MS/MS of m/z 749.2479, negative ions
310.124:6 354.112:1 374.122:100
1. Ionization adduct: [2M-H]-
2. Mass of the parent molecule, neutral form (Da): 375.1282
3. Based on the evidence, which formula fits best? C20H19F2NO4
4. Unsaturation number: 11
5. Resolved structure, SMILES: O=C(O)CN(C(=O)c1ccc(-c2ccc(F)cc2)cc1F)C1CCOCC1
6. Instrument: Bruker timsTOF Pro 2
7. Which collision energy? 20 eV
8. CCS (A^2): 275.4
